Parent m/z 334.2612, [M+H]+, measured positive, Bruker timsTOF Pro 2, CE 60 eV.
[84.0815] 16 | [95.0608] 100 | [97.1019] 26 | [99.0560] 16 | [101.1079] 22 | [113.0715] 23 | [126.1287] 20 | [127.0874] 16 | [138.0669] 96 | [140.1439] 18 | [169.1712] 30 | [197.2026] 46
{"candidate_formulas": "C16H36N3O2P (-1.8 ppm), C17H36ClN3O (-2.3 ppm), C18H31N5O (+3.2 ppm), C15H35N5OS (-6.9 ppm); 7 CHNOPSFCl formulas within 10 ppm", "formula": "C18H31N5O", "fragments": "197.2026 C12H25N2+, 169.1712 C10H21N2+, 138.0669 C6H8N3O+, 97.1019 C7H13+, 95.0608 C5H7N2+", "name": "4-(cyclohexylmethyl)-N-[2-(1H-pyrazol-1-yl)ethyl]-1,4-diazepane-1-carboxamide", "smiles": "O=C(NCCn1cccn1)N1CCCN(CC2CCCCC2)CC1"}
